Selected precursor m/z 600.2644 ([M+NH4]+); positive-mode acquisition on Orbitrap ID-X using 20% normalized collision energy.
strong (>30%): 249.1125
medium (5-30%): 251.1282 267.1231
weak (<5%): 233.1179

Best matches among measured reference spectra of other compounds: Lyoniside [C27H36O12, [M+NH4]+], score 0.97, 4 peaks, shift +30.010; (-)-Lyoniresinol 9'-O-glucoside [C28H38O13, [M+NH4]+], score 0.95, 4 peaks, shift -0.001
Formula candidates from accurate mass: C28H38O13 (-1.1 ppm), C26H44Cl2N2O6S (+1.5 ppm), C25H44ClN2O7PS (+1.8 ppm), C22H39F4N2O9P (-4.0 ppm), C27H45Cl2O7P (+4.4 ppm); 294 CHNOPSFCl formulas within 5 ppm
Top-ranked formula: C28H38O13
Fragment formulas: 267.1231 C14H19O5+; 251.1282 C14H19O4+; 249.1125 C14H17O4+
Predicted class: Lignans, neolignans and related compounds > Lignan glycosides
Annotated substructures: phenol, alcohol, methoxy, glycoside, benzene ring
Inferred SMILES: COc1cc(C2c3c(cc(OC)c(O)c3OC)CC(COC3OC(CO)C(O)C(O)C3O)C2CO)cc(OC)c1O
